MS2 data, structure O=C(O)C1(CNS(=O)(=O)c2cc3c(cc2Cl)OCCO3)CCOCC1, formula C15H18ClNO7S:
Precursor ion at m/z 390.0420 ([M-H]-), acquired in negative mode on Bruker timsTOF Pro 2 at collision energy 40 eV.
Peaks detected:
247.9792 100
183.9713 11
155.9858 11
77.9665 4
